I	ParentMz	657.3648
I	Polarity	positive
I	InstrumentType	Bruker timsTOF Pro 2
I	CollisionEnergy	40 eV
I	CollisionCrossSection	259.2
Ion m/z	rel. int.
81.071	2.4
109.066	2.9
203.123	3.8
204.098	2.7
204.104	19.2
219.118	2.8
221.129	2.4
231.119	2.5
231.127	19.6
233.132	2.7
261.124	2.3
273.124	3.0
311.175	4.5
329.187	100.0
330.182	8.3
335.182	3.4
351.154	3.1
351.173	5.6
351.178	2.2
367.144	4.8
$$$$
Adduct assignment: [2M+H]+
What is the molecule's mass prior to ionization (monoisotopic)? 328.1787
Composition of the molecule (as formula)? C19H24N2O3
Formula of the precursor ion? C38H49N4O6+
Canonical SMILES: Cc1cc(OC2CCN(C)C2=O)ccc1NC(=O)C1CC1C1CC1
